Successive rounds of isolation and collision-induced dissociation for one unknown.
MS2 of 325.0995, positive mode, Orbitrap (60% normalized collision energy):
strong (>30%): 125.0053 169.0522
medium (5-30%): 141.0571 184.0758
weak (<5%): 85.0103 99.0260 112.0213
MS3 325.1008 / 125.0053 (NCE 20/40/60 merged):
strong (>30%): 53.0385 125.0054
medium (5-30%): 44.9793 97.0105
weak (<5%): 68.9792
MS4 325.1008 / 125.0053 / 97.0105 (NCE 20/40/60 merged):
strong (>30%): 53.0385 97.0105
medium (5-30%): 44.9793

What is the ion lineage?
C18H17N2O2S+, minus C12H12N2O gives C6H5OS+, minus CO gives C5H5S+
{"adduct": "[M+H]+", "formula": "C18H16N2O2S", "smiles": "COc1ccc(C=NNC(=O)c2sccc2C)c2ccccc12"}
